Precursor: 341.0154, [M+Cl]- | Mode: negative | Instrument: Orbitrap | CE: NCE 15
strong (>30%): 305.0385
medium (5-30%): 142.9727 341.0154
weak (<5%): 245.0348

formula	C12H11ClN6S
fragments	305.0385 C12H10ClN6S-, 142.9727 C6H4ClS-
groups	thioether; benzene ring; aryl chloride
smiles	Clc1ccc(SCCNc2ccc3nnnn3n2)cc1
